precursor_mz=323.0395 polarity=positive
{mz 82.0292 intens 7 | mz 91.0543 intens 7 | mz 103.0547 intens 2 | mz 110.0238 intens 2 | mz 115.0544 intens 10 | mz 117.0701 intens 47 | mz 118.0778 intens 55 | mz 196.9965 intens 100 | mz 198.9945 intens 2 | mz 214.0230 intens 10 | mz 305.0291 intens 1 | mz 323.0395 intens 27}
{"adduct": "[M+H]+", "neutral_mass": "322.0317", "formula": "C14H15BrN2O2", "fragments": "196.9965 C9H10Br+; 118.0778 C9H10+; 117.0701 C9H9+", "diagnostic_ions": "91.0543 = benzyl/tropylium", "smiles": "Cc1c(Br)cccc1CCNC(=O)Cc1ccon1", "instrument": "Bruker timsTOF Pro 2", "collision_energy": "stepped 20/40/60 eV", "ccs": "163.1"}
